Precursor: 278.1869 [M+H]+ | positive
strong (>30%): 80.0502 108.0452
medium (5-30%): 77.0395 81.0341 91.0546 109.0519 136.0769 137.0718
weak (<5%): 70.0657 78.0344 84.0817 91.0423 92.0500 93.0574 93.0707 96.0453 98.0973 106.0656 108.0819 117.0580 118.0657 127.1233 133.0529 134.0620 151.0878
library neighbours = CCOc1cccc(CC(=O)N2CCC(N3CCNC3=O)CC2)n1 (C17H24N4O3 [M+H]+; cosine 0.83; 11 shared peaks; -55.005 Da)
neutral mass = 277.1790
candidate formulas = C8H23N9S (-0.3 ppm), C12H24FN3O3 (-2.0 ppm), C15H23N3O2 (+2.2 ppm), C13H28NO3P (-3.8 ppm), C10H24ClN7 (+5.2 ppm); 7 CHNOPSFCl formulas within 10 ppm
formula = C15H23N3O2
rdbe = 6
smiles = CCOc1cccc(CN2CCCNC(=O)C2CC)n1
instrument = Bruker timsTOF Pro 2
collision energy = 60 eV
ccs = 163.7
